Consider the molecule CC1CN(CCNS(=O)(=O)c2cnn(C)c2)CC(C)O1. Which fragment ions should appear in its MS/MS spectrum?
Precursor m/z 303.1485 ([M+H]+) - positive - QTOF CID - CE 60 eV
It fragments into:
mz,intensity,formula
70.0654,27,C4H8N+
80.0492,3,C5H6N+
81.0446,34,C4H5N2+
82.0653,4,C5H8N+
84.0805,24,C5H10N+
85.0892,7,C5H11N+
94.0654,7,C6H8N+
95.0736,4,C6H9N+
96.0808,6,C6H10N+
97.0399,33,
98.0963,9,C6H12N+
110.0971,10,C7H12N+
128.1076,28,C7H14NO+
142.1224,3,C8H16NO+
145.0070,100,C4H5N2O2S+
Collision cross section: 168.4
